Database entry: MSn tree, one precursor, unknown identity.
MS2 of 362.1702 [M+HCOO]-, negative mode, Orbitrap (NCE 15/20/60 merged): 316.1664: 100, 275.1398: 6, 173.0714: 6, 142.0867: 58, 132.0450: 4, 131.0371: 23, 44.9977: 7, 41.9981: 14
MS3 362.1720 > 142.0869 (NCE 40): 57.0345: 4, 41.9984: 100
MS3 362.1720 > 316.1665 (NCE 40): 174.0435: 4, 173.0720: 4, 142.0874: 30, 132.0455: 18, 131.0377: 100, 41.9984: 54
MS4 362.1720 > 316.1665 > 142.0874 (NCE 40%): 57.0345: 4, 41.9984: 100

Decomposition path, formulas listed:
C18H24N3O5- -(C11H12N2O3)-> C7H12NO2-
C18H24N3O5- -(CH2O2)-> C17H22N3O3- -(C10H10N2O)-> C7H12NO2-
{"formula": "C17H23N3O3", "smiles": "Cc1noc(-c2ccccc2)c1NC(=O)NC(C)(C)C(C)(C)O"}
